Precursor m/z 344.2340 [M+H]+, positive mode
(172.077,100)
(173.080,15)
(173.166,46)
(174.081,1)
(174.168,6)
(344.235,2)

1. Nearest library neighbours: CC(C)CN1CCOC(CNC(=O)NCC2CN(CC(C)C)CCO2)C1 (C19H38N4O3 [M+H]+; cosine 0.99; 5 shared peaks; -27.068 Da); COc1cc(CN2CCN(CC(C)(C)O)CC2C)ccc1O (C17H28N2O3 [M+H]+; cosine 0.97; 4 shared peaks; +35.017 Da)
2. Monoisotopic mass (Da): 343.2260
3. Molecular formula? C20H29N3O2
4. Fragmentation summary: 173.166 C9H21N2O+; 172.077 C11H10NO+
5. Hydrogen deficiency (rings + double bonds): 8
6. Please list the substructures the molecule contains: phenol; methoxy; tertiary amine; benzene ring; pyridine; piperazine
7. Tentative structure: CCC1CN(Cc2ccc(O)c3nc(C)ccc23)CCN1CCOC
8. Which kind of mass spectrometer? Bruker timsTOF Pro 2
9. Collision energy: 20 eV
10. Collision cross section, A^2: 188.8
